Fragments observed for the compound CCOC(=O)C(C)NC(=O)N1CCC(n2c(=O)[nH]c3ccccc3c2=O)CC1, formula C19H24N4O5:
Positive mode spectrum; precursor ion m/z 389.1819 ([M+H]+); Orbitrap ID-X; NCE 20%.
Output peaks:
s, > 30 %: 246.1237 [C13H16N3O2+]; 272.1031 [C14H14N3O3+]
m, 5–30 %: 290.1139; 315.1454 [C16H19N4O3+]; 343.1404 [C17H19N4O4+]; 389.1824 [C19H25N4O5+]
w, ≤ 5 %: 163.0504 [C8H7N2O2+]; 230.0927 [C12H12N3O2+]
